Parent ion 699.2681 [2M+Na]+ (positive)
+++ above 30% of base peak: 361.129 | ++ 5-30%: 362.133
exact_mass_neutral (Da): 338.1397
Provide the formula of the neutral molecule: C17H23ClN2O3
Can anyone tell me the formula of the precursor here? C34H46Cl2N4NaO6+
Instrument: Bruker timsTOF Pro 2
Which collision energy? 20/40/60 eV combined
CCS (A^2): 278.2
